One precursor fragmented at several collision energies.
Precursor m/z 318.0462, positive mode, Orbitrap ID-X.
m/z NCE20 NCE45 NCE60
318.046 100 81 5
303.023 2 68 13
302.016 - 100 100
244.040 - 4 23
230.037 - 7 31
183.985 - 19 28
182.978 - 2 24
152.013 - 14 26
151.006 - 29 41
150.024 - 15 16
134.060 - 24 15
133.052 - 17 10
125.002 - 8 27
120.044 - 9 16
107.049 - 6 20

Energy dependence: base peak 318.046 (C15H13ClN3OS+) at low CE -> 302.016 (C14H9ClN3OS+) at high CE.
Q: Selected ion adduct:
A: [M+H]+
Q: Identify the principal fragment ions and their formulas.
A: 303.023 C14H10ClN3OS+, 302.016 C14H9ClN3OS+, 107.049 C7H7O+
Q: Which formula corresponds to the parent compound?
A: C15H12ClN3OS
Q: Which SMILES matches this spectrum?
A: c1cc(Cl)ccc1-n1c(-c2ccccc2OC)n[nH]c1=S
